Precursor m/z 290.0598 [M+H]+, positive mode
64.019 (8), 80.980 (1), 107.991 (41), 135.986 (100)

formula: C13H11N3O3S
rdbe: 10
smiles: N#Cc1csc(C(=O)N(C2CC2)C2CC(=O)NC2=O)c1
instrument: Bruker timsTOF Pro 2
collision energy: 60 eV
ccs: 165.5
